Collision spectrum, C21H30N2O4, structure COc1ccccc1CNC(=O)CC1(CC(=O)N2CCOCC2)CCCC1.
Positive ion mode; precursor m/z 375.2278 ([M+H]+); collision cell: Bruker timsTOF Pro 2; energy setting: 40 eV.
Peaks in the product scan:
88.0769(9) (C4H10NO+),91.0553(31) (C7H7+),93.0713(7) (C7H9+),95.0864(2) (C7H11+),109.0657(5) (C7H9O+),114.0559(19) (C5H8NO2+),121.0657(100) (C8H9O+),196.1343(10) (C11H18NO2+),210.1499(75) (C12H20NO2+),238.1449(90) (C13H20NO3+)
